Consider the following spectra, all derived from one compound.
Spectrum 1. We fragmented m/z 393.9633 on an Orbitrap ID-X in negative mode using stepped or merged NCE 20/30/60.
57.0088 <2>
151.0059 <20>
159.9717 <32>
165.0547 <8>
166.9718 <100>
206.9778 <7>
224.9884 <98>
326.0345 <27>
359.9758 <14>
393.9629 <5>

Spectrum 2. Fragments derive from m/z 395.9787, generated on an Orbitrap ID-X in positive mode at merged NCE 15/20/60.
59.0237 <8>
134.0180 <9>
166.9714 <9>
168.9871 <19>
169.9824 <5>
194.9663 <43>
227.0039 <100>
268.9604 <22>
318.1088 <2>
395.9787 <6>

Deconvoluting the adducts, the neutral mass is 394.9706 from 393.9633 as [M-H]-, 394.9714 from 395.9787 as [M+H]+.
1. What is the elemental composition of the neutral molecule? C16H11Cl2N3OS2
2. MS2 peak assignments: from the [M+H]+ precursor, 268.9604 C10H6ClN2OS2+, 227.0039 C9H8ClN2OS+, 194.9663 C9H4ClOS+, 168.9871 C8H6ClS+, 166.9714 C8H4ClS+
3. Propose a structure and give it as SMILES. O=C(NNC(=S)Nc1ccc(Cl)cc1)c1sc2ccccc2c1Cl
4. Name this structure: 1-[(3-chloro-1-benzothiophene-2-carbonyl)amino]-3-(4-chlorophenyl)thiourea
